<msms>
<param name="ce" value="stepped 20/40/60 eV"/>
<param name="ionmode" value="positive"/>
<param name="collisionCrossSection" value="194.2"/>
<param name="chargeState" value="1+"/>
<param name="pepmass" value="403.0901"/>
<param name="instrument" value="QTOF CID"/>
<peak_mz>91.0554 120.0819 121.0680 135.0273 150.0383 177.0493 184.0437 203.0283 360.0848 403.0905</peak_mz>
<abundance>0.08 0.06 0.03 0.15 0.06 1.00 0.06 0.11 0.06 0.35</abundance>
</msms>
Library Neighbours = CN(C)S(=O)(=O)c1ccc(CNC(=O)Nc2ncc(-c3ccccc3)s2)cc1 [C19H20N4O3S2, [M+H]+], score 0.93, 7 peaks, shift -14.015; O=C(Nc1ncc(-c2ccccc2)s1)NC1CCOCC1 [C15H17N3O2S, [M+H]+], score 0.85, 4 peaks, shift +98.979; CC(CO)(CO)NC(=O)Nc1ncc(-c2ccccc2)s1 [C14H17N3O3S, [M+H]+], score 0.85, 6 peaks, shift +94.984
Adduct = [M+H]+
Formula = C18H18N4O3S2
Precursor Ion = C18H19N4O3S2+
Fragments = 360.0848 C17H18N3O2S2+, 203.0283 C10H7N2OS+, 177.0493 C9H9N2S+, 120.0819 C8H10N+, 91.0554 C7H7+
Neutral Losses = CHNO (isocyanic acid) to 360.0848
Smiles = Cc1cc(S(N)(=O)=O)ccc1CNC(=O)Nc1ncc(-c2ccccc2)s1
